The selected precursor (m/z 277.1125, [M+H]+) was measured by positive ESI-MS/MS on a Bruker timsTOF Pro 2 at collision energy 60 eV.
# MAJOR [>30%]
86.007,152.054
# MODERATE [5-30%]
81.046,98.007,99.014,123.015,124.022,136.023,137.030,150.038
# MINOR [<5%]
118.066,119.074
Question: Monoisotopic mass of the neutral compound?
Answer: 276.1045
Question: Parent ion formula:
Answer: C13H17N4OS+
Question: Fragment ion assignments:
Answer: 152.054 C8H10NS+; 150.038 C8H8NS+; 137.030 C7H7NS+; 136.023 C7H6NS+; 124.022 C6H6NS+; 123.015 C6H5NS+; 98.007 C4H4NS+; 86.007 C3H4NS+
Question: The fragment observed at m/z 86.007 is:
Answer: C3H4NS+
Question: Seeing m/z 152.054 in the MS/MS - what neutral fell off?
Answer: C5H7N3O
Question: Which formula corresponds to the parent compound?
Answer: C13H16N4OS
Question: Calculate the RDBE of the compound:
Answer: 8
Question: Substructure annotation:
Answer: amide, pyrazole, thiazole
Question: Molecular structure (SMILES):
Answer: O=C(Cn1cccn1)NC1(c2nccs2)CCCC1
